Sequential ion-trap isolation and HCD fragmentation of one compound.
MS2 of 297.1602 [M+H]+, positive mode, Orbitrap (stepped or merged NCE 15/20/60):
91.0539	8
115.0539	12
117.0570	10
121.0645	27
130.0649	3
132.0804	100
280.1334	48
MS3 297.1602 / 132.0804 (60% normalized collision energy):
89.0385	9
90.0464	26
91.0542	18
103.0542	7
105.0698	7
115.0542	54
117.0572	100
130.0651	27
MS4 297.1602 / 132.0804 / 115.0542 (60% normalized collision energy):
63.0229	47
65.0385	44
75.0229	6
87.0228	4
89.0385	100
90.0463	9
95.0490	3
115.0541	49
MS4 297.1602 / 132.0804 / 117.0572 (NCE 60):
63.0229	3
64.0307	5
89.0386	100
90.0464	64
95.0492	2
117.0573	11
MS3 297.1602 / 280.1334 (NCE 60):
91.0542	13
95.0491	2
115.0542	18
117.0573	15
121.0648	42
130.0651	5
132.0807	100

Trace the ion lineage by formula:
C18H21N2O2+, minus C9H11NO2 gives C9H10N+, minus H3N gives C9H7+
C18H21N2O2+, minus C9H11NO2 gives C9H10N+, minus CH3 gives C8H7N+
C18H21N2O2+, minus H3N gives C18H18NO2+
1. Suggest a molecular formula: C18H20N2O2
2. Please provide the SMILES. C(C(=O)NC1Cc2ccccc2C1N)c1cccc(OC)c1
